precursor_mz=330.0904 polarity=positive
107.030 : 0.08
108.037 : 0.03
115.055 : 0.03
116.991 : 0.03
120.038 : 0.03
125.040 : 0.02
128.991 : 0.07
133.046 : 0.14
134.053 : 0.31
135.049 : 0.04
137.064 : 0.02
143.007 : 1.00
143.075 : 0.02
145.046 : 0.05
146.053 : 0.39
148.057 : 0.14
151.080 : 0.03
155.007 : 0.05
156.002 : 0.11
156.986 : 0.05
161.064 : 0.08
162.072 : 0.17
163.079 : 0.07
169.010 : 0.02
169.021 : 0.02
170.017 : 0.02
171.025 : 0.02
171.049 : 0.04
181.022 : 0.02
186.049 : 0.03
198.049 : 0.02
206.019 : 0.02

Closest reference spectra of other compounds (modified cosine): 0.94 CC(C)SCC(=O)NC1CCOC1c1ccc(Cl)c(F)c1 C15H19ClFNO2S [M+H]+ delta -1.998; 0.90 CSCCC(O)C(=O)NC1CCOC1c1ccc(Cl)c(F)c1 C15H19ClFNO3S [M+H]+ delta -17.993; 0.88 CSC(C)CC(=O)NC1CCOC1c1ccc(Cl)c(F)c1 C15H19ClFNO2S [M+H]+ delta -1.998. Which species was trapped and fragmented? [M+H]+. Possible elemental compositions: C15H17ClFNO4 (+0.3 ppm), C11H22Cl2N3O2P (+1.4 ppm), C9H9F6N7 (+2.3 ppm), C13H17Cl2N5O (+6.4 ppm), C13H25Cl2NS2 (+7.8 ppm); 71 CHNOPSFCl formulas within 10 ppm. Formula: C15H17ClFNO4. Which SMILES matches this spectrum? CCOC(=O)CC(=O)NC1CCOC1c1ccc(Cl)c(F)c1. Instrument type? Bruker timsTOF Pro 2. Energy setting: 60 eV. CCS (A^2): 177.8.
